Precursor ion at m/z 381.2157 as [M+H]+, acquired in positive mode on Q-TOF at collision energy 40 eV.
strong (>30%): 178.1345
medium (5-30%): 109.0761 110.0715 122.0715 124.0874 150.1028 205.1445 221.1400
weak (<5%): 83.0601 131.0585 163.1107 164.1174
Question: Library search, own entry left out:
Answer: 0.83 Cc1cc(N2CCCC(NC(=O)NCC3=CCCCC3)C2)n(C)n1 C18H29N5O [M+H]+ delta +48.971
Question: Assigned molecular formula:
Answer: C19H24N8O
Question: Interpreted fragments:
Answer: 221.1400 C11H17N4O+, 205.1445 C11H17N4+, 178.1345 C10H16N3+, 150.1028 C8H12N3+, 124.0874 C6H10N3+, 122.0715 C6H8N3+, 110.0715 C5H8N3+, 109.0761 C6H9N2+
Question: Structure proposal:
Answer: Cc1cc(N2CCCC(NC(=O)Cn3nnc(-c4ccccc4)n3)C2)n(C)n1
